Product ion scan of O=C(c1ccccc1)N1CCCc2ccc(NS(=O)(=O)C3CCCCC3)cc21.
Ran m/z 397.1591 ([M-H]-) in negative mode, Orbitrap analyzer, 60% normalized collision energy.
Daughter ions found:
63.962(3);67.030(3);182.097(3);223.088(12);223.124(4);233.108(3);249.103(100);250.111(15);251.119(60);397.160(3)
